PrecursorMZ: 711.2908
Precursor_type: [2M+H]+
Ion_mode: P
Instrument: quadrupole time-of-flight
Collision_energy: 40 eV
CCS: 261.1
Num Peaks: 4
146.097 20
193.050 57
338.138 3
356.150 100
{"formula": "C20H21NO5", "smiles": "COc1cc(C(=O)N2CCc3ccccc3C2CO)cc2c1OCCO2"}
